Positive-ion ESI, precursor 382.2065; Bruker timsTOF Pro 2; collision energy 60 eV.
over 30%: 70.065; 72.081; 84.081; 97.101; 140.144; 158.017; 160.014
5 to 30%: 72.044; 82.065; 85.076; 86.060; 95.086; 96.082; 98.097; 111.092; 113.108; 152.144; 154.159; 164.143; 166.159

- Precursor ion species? [M+H]+
- Candidate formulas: C13H28F5N5S (+1.7 ppm), C20H29ClFN3O (+2.4 ppm), C21H24FN5O (+7.2 ppm), C20H26F3N3O (-9.4 ppm); 48 CHNOPSFCl formulas within 10 ppm
- From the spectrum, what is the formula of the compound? C20H29ClFN3O
- Inferred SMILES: O=C(CN1CCCN(CC2CCCCC2)CC1)Nc1cc(Cl)ccc1F
